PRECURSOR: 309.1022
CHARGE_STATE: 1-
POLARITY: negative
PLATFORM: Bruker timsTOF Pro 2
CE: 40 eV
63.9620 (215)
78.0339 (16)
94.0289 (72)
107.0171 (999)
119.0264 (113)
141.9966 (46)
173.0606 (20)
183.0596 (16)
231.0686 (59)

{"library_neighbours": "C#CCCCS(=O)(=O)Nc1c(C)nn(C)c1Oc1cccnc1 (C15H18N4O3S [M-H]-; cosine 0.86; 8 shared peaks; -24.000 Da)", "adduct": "[M-H]-", "candidate_formulas": "C13H18N4O3S (-1.6 ppm), C12H22O7S (+2.7 ppm), C12H20ClF5O (-9.1 ppm); 48 CHNOPSFCl formulas within 10 ppm", "formula": "C13H18N4O3S", "precursor_ion": "C13H17N4O3S-", "name": "N-[1,3-dimethyl-5-(pyridin-3-yloxy)-1H-pyrazol-4-yl]propane-1-sulfonamide", "smiles": "CCCS(=O)(=O)Nc1c(C)nn(C)c1Oc1cccnc1"}
